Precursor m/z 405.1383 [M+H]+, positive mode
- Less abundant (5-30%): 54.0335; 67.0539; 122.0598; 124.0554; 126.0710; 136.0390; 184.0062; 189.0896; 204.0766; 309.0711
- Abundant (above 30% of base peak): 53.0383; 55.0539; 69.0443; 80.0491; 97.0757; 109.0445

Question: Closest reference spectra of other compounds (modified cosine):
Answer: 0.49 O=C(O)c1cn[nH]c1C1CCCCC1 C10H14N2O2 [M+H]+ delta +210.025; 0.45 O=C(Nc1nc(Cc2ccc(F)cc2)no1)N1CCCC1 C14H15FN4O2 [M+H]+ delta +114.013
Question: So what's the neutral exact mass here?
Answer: 404.1318
Question: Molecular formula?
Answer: C19H21FN4O3S
Question: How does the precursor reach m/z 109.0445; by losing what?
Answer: C12H16N4O3S
Question: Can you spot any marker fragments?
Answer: 109.0445 = fluorobenzyl
Question: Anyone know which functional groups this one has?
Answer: sulfonamide, benzene ring, aryl fluoride
Question: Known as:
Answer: 5-(5-CYCLOBUTYL-1,3,4-OXADIAZOL-2-YL)-N-[(2-FLUOROPHENYL)METHYL]-2,4-DIMETHYL-1H-PYRROLE-3-SULFONAMIDE
Question: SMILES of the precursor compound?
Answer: C1CC(c2nnc(-c3[nH]c(C)c(S(=O)(=O)NCc4ccccc4F)c3C)o2)C1
Question: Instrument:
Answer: Orbitrap ID-X
Question: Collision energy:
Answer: 60% (normalized)
